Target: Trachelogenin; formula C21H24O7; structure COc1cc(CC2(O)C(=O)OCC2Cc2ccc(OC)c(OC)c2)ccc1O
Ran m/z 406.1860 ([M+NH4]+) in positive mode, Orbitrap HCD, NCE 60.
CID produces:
91.0539 : 4% C7H7+ / 107.0489 : 7% C7H7O+ / 122.0359 : 5% C7H6O2+ / 136.0518 : 6% C8H8O2+ / 137.0596 : 72% C8H9O2+ / 149.0596 : 7% C9H9O2+ / 151.0752 : 100% C9H11O2+ / 157.0644 : 4% C11H9O+ /
158.0728 : 5% C11H10O+ / 162.0674 : 5% C10H10O2+ / 172.0883 : 14% C12H12O+ / 173.0598 : 9% C11H9O2+ / 174.0677 : 9% C11H10O2+ / 188.0833 : 14% C12H12O2+ / 189.0912 : 13% C12H13O2+ / 201.0916 : 4% C13H13O2+
